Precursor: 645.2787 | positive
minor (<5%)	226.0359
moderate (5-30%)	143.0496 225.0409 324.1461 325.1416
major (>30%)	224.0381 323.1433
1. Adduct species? [2M+H]+
2. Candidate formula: C16H22N2O3S
3. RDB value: 7
4. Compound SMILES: C=C(C)CN(CC)C(=O)c1cc2c(c(S(N)(=O)=O)c1)CCC2
5. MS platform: Bruker timsTOF Pro 2
6. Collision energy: stepped 20/40/60 eV
7. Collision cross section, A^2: 241.2
